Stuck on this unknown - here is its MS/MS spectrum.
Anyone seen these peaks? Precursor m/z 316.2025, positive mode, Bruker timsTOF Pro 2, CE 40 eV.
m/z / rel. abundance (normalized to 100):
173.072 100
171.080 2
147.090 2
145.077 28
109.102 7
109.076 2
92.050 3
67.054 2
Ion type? [M+H]+. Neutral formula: C18H25N3O2. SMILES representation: c1(CNC2CC(C)(C)OC2(C)C)cc(=O)n2c(C)cccc2n1.
